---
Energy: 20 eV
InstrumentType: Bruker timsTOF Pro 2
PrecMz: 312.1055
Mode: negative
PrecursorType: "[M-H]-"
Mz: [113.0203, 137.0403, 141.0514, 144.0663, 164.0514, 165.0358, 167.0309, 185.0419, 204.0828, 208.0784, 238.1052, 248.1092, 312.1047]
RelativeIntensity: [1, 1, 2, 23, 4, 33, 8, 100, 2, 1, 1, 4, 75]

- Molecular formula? C15H17F2NO4
- Which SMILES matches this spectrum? c1(F)ccc(F)c(CCC(=O)N2CCOC(CC(=O)O)C2)c1
